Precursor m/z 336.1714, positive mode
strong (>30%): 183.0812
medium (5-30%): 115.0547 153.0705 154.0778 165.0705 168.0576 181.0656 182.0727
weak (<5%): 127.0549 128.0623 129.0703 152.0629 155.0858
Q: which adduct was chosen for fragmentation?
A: [M+H]+
Q: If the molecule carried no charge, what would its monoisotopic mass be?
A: 335.1634
Q: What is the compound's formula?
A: C20H21N3O2
Q: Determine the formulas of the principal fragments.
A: 183.0812 C13H11O+, 181.0656 C13H9O+, 165.0705 C13H9+, 154.0778 C12H10+, 153.0705 C12H9+
Q: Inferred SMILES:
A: O=C(CCCn1ccnc1)NCc1ccc(-c2ccc(O)cc2)cc1
Q: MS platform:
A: Bruker timsTOF Pro 2
Q: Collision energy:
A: 60 eV
Q: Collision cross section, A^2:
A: 178.1
